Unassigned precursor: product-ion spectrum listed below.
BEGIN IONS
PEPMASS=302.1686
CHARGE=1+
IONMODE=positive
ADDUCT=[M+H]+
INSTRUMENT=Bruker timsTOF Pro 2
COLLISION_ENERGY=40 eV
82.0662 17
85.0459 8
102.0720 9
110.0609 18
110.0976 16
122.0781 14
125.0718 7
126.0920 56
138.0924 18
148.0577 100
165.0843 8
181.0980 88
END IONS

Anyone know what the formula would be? C14H21F2N3O2
Elucidated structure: C(NC(=O)N1CCCC1C(F)F)c1c(CC)noc1CC
